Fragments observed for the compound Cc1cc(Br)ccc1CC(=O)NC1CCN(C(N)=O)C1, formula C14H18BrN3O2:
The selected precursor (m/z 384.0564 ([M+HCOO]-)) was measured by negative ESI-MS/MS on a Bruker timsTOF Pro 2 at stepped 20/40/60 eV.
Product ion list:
dominant (> 30 %)	78.919 [Br-]; 295.045 [C13H16BrN2O-]; 338.050 [C14H17BrN3O2-]
intermediate (5–30 %)	154.062 [C6H8N3O2-]; 182.981 [C8H8Br-]
CCS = 182.7
